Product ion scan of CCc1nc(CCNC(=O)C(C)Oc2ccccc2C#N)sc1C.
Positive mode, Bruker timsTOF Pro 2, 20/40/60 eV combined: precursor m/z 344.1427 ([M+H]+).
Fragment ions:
101.0423 2
138.0378 4 C7H8NS+
139.0455 12 C7H9NS+
146.0603 2 C9H8NO+
152.0534 5 C8H10NS+
153.0608 8 C8H11NS+
154.0691 100 C8H12NS+
156.0656 5
344.1436 48 C18H22N3O2S+
CCS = 178.4
